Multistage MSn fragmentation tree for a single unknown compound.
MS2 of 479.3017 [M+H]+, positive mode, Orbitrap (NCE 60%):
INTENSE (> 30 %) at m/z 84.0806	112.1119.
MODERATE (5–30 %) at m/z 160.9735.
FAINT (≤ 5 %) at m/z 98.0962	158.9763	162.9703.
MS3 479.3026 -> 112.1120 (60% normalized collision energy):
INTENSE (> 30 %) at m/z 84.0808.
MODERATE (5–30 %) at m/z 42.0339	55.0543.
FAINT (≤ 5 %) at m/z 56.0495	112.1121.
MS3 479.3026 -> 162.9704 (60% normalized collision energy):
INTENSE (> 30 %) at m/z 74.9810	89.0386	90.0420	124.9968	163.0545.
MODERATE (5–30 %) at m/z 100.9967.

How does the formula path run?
C28H39N4O3+ -(C21H25N3O3)-> C7H14N+
Candidate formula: C28H38N4O3. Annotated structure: COc1cc2c(NC3CCN(C)CC3)cc(-c3ccc(C)o3)nc2cc1OCCCN1CCCC1.
